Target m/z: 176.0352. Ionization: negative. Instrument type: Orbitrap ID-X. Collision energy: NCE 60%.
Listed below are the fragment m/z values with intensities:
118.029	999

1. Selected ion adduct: [M-H]-
2. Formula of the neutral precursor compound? C9H7NO3
3. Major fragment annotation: 118.029 C7H4NO-
4. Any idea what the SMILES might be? O=C(O)Cc1noc2ccccc12
